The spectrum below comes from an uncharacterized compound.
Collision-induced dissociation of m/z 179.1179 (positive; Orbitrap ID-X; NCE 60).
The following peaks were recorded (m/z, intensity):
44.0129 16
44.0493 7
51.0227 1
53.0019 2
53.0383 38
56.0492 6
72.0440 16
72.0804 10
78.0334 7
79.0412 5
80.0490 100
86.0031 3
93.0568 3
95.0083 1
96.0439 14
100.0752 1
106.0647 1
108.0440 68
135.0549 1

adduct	[M+H]+
formula	C10H14N2O
class	Pyridines and derivatives / Pyridinecarboxylic acids and derivatives
groups	amide; pyridine
smiles	CCN(CC)C(=O)c1cccnc1
name	Nikethamide
